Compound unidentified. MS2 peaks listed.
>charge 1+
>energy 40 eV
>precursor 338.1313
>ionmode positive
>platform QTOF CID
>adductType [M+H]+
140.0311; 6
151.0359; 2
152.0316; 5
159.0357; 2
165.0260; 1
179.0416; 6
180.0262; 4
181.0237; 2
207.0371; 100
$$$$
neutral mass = 337.1238
precursor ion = C16H18F2N3O3+
fragments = 207.0371 C10H5F2N2O+; 179.0416 C9H5F2N2+
formula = C16H17F2N3O3
rdbe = 9
groups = ester; amide; benzene ring; pyrazole; aryl fluoride
smiles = CCOC(=O)C(C)N(C)C(=O)c1cnn(-c2ccc(F)cc2F)c1
